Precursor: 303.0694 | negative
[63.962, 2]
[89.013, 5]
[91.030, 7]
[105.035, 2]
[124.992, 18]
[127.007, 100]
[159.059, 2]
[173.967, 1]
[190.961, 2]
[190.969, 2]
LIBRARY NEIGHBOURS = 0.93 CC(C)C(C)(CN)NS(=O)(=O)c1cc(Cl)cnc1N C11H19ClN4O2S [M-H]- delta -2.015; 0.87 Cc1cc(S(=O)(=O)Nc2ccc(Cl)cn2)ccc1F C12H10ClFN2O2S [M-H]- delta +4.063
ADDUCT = [M-H]-
CANDIDATE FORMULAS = C11H17ClN4O2S (+2.0 ppm), C11H16F4O3S (+3.4 ppm), C8H21ClN4O2S2 (-9.1 ppm); 62 CHNOPSFCl formulas within 10 ppm
FORMULA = C11H17ClN4O2S
RDBE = 5
GROUPS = secondary amine, sulfonamide, pyridine, piperidine, aryl chloride
SMILES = Nc1ncc(Cl)cc1S(=O)(=O)NCC1CCCCN1
INSTRUMENT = Bruker timsTOF Pro 2
COLLISION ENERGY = 60 eV
CCS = 168.1
